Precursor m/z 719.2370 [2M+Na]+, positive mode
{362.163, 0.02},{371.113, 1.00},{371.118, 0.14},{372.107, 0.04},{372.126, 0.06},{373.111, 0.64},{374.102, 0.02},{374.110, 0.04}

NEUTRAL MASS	348.1241
FORMULA	C18H21ClN2O3
FRAGMENTS	371.113 C18H21ClN2NaO3+
INSTRUMENT	Bruker timsTOF Pro 2
COLLISION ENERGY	40 eV
CCS	252.4
